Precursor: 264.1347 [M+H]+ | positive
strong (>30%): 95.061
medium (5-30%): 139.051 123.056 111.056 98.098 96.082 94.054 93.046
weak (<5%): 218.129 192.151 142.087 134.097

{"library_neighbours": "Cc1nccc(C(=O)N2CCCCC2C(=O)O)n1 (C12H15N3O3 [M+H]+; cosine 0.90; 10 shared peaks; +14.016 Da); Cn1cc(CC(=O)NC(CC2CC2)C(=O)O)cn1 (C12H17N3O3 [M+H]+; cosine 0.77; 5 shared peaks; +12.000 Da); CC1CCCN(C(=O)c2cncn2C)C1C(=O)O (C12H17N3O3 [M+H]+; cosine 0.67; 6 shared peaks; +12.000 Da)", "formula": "C13H17N3O3", "precursor_ion": "C13H18N3O3+", "smiles": "Cc1nccc(C(=O)N2CCCCCC2C(=O)O)n1", "instrument": "Bruker timsTOF Pro 2", "collision_energy": "40 eV", "ccs": "163.6"}
